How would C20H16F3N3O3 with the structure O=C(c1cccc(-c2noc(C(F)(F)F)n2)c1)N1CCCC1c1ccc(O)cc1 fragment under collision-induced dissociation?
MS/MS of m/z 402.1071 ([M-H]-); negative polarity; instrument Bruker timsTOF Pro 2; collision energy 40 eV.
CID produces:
strong (>30%): 136.997 [C3F3N2O-] 172.052 [C9H6N3O-]
medium (5-30%): 132.058 160.050 [C8H6N3O-] 174.056 [C10H8NO2-] 145.040 [C8H5N2O-]
weak (<5%): 186.056 332.105 [C19H14N3O3-] 330.089 289.098 116.038 [C7H4N2-] 87.000
Ion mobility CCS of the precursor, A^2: 183.0
